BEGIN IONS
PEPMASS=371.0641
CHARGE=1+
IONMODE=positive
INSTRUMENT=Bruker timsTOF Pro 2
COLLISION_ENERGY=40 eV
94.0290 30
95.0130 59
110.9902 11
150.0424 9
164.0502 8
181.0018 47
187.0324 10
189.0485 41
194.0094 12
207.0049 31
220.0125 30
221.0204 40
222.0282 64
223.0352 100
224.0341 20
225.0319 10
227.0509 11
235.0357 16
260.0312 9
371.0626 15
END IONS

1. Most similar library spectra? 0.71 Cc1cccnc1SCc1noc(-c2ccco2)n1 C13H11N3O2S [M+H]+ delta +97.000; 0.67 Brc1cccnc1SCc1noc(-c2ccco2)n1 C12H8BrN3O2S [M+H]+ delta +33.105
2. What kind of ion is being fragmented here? [M+H]+
3. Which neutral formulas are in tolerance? C17H14N4O2S2 (+2.7 ppm), C14H13ClF2N6S (-2.9 ppm), C14H10ClF3N6O (+3.1 ppm), C10H16F5N2O3PS (+7.8 ppm), C12H19ClN2O7S (-9.0 ppm); 180 CHNOPSFCl formulas within 10 ppm
4. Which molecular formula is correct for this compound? C17H14N4O2S2
5. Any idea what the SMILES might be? Cc1nc(SCc2noc(-c3ccco3)n2)c2c3c(sc2n1)CCC3
